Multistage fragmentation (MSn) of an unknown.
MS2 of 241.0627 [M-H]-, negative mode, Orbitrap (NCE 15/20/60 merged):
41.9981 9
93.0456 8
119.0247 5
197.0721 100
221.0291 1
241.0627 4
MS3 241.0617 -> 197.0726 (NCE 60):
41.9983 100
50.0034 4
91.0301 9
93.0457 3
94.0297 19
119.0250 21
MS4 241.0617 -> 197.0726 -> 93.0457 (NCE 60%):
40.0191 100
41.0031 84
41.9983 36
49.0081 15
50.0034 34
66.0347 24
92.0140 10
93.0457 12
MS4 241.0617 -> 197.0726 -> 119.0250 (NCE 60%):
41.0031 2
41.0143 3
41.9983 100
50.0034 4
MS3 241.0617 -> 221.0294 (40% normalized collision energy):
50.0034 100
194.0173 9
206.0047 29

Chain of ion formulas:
C13H9N2O3- -(CO2)-> C12H9N2O- -(C7H4O)-> C5H5N2-
C13H9N2O3- -(CO2)-> C12H9N2O- -(C6H6)-> C6H3N2O-
1. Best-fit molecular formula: C13H10N2O3
2. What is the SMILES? O=C(O)c1ccccc1C(=O)Nc1ccccn1
